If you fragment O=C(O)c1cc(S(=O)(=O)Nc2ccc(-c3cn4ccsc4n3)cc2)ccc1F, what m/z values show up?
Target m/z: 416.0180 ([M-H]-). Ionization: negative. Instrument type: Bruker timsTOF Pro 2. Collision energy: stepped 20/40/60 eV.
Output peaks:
idx	Product m/z	Intensity
1	95.031	330
2	158.992	1000
3	214.045	113
4	229.030	26
5	352.022	199
6	372.028	452
